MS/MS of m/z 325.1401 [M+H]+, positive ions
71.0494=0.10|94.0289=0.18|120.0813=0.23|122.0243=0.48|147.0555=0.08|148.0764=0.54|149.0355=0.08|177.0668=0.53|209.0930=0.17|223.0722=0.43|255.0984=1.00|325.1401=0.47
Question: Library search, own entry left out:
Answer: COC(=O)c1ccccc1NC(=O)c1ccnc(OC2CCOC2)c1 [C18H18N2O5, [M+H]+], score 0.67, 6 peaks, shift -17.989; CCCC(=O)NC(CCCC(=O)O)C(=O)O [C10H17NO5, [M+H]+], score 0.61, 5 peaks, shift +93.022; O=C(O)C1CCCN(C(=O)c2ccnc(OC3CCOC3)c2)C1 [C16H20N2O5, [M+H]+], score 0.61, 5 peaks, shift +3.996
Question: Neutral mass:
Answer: 324.1321
Question: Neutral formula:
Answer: C15H20N2O6
Question: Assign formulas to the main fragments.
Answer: 255.0984 C11H15N2O5+; 177.0668 C9H9N2O2+; 148.0764 C9H10NO+
Question: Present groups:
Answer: carboxylic acid, amide, methoxy, pyridine
Question: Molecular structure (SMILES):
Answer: COCCC(NC(=O)c1ccnc(OC2CCOC2)c1)C(=O)O
Question: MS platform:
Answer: Bruker timsTOF Pro 2
Question: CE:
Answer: 20/40/60 eV combined
Question: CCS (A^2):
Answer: 178.3
